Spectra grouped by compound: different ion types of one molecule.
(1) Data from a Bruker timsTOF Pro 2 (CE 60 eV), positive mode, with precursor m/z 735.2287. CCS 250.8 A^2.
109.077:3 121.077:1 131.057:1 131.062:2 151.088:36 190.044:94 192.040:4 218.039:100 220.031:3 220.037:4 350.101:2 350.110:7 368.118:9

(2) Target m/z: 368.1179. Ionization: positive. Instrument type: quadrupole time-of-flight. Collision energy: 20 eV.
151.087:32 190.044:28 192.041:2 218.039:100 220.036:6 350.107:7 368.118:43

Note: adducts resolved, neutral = 367.1107 from 735.2287 as [2M+H]+; 367.1106 from 368.1179 as [M+H]+.
Formula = C18H17N5O2S
Fragments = from the [M+H]+ precursor, 350.107 C18H16N5OS+; 218.039 C10H8N3OS+; 190.044 C9H8N3S+; 151.087 C8H11N2O+
Smiles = CC(=O)Nc1ccc(NC(=O)CSc2nnc(-c3ccccc3)[nH]2)cc1
